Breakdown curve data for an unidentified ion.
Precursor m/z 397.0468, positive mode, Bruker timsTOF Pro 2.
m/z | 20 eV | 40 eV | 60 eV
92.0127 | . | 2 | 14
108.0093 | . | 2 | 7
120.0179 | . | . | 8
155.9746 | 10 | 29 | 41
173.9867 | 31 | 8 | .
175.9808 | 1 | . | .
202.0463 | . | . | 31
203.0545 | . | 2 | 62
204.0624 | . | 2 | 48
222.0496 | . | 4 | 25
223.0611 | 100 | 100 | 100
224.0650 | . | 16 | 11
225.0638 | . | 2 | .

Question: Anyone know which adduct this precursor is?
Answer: [M+H]+
Question: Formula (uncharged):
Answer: C17H11F3N2O4S
Question: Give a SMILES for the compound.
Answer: O=C(O)c1cc(S(=O)(=O)Nc2ccccc2-c2cc(F)c(F)c(F)c2)c[nH]1
